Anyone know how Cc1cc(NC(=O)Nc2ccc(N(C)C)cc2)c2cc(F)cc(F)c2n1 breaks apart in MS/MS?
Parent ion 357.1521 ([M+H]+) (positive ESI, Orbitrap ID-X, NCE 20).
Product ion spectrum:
x 357.1519 h 77 ion C19H19F2N4O+ / x 221.0524 h 87 ion C11H7F2N2O+ / x 195.0729 h 999 ion C10H9F2N2+ / x 137.1069 h 23 ion C8H13N2+
